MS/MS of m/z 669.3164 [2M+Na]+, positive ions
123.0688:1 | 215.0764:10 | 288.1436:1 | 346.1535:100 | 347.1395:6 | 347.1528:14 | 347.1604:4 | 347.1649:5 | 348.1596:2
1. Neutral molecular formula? C19H21N3O2
2. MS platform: Bruker timsTOF Pro 2
3. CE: 40 eV
4. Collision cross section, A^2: 262.1
